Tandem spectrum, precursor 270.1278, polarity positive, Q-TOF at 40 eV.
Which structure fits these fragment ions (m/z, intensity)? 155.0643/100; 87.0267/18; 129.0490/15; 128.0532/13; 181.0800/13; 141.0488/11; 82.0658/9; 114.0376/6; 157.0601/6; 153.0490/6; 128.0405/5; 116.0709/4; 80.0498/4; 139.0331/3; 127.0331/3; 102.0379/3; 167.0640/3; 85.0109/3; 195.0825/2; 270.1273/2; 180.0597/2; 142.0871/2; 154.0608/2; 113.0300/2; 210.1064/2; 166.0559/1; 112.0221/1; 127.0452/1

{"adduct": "[M+H]+", "neutral_mass": "269.1198", "formula": "C12H19N3O2S", "fragments": "181.0800 C9H13N2S+, 155.0643 C7H11N2S+, 153.0490 C7H9N2S+, 141.0488 C6H9N2S+, 129.0490 C5H9N2S+, 128.0405 C5H8N2S+, 114.0376 C5H8NS+, 82.0658 C5H8N+", "groups": "ester; methoxy; tertiary amine; piperazine; thiazole", "name": "methyl 2-[4-(4,5-dimethyl-1,3-thiazol-2-yl)piperazin-1-yl]acetate", "smiles": "COC(=O)CN1CCN(c2nc(C)c(C)s2)CC1"}
